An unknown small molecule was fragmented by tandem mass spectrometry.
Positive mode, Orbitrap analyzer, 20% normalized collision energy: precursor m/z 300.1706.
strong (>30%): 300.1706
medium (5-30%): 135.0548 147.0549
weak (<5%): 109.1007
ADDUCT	[M+H]+
NEUTRAL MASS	299.1634
PRECURSOR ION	C17H22N3O2+
FRAGMENTS	147.0549 C8H7N2O+; 135.0548 C7H7N2O+
FORMULA	C17H21N3O2
SMILES	CC1(C(=O)NCc2ccc3oc(N)nc3c2)CC2CCC1C2
